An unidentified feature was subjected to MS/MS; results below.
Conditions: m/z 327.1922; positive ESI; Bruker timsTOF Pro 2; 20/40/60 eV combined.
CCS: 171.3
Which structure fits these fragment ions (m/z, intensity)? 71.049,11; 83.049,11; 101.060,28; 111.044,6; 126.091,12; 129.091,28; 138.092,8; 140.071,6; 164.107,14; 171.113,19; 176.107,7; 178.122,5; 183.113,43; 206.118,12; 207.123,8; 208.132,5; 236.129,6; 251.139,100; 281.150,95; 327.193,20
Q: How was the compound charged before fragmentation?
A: [M+H]+
Q: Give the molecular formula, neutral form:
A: C16H26N2O5
Q: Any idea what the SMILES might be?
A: CCOC1(C(=O)N2CC3COCCC3(C(N)=O)C2)CCOCC1
